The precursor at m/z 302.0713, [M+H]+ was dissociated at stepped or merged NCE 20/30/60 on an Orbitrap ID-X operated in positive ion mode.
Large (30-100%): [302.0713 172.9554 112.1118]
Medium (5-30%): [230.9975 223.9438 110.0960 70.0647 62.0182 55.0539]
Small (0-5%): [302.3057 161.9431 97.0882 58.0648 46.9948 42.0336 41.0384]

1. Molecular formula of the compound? C14H17Cl2NO2
2. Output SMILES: O(C(=O)c1ccc(Cl)cc1Cl)C(C)CN1CCCC1
